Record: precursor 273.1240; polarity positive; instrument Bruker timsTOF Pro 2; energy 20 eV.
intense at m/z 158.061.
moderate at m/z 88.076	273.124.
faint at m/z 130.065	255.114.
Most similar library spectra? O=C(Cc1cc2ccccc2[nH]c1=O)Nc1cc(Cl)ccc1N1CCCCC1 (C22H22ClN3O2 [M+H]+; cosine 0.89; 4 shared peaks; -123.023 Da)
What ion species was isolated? [M+H]+
Suggest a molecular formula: C15H16N2O3
Exercise: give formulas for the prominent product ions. 158.061 C10H8NO+, 130.065 C9H8N+, 88.076 C4H10NO+
Precursor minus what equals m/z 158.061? C5H9NO2
Proposed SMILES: Cc1ccc(-c2cc(C(=O)N3CCC(O)C3)on2)cc1
What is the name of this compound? (3R)-1-[3-(4-methylphenyl)-1,2-oxazole-5-carbonyl]pyrrolidin-3-ol
